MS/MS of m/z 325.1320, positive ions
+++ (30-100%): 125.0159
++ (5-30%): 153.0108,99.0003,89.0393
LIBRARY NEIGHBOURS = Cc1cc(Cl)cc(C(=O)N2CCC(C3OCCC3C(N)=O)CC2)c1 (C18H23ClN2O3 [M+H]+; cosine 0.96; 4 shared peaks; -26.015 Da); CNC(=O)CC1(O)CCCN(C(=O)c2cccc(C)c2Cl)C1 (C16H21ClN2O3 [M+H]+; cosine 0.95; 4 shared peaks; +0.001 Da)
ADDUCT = [M+H]+
CANDIDATE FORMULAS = C16H21ClN2O3 (+2.0 ppm), C12H19F3N4OS (+4.8 ppm), C13H22ClF5O (-9.9 ppm); 49 CHNOPSFCl formulas within 10 ppm
FORMULA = C16H21ClN2O3
FRAGMENTS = 153.0108 C8H6ClO+, 125.0159 C7H6Cl+, 89.0393 C7H5+
DIAGNOSTIC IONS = 125.0159 = chlorobenzyl
SMILES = CNC(=O)C1(COC)CCCN1C(=O)c1cccc(Cl)c1C
NAME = 1-(3-chloro-2-methylbenzoyl)-2-(methoxymethyl)-N-methylpyrrolidine-2-carboxamide
INSTRUMENT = Bruker timsTOF Pro 2
COLLISION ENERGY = 60 eV
CCS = 172.5
